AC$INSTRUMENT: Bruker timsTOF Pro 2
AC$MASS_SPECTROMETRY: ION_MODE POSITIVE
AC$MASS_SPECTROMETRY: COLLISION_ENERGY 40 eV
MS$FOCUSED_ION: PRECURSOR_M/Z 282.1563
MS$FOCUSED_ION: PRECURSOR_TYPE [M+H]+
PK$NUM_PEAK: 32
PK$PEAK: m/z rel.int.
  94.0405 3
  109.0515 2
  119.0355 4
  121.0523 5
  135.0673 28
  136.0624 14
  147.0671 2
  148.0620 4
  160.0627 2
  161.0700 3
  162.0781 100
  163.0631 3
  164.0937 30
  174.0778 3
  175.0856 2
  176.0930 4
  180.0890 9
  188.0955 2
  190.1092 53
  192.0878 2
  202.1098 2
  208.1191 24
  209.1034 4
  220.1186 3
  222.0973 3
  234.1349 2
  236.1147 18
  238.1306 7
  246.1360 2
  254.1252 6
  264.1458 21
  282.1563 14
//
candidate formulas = C12H19N5O3 (+0.8 ppm), C9H20FN5O4 (-3.2 ppm), C7H20ClN9O (+3.9 ppm), C10H24N3O4P (-5.0 ppm), C12H19F4N3 (-8.8 ppm); 12 CHNOPSFCl formulas within 10 ppm
formula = C12H19N5O3
precursor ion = C12H20N5O3+
diagnostic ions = 136.0624 = protonated adenine
smiles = CCN(CCO)c1ncnc2c1ncn2CC(O)CO
